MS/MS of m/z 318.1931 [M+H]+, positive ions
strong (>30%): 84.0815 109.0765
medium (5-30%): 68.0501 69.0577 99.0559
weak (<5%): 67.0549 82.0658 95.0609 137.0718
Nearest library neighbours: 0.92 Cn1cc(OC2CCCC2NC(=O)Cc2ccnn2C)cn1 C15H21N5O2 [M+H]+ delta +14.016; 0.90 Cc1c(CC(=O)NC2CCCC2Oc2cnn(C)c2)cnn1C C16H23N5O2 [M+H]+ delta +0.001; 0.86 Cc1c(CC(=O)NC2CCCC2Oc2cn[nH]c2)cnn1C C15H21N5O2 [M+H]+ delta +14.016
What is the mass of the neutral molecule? 317.1852
Elemental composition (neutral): C16H23N5O2
Precursor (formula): C16H24N5O2+
Major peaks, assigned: 109.0765 C6H9N2+; 99.0559 C4H7N2O+; 84.0815 C5H10N+
SMILES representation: Cc1n[nH]c(C)c1CC(=O)NC1CCCC1Oc1cnn(C)c1
Which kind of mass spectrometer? Bruker timsTOF Pro 2
Collision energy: 60 eV
CCS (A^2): 171.4
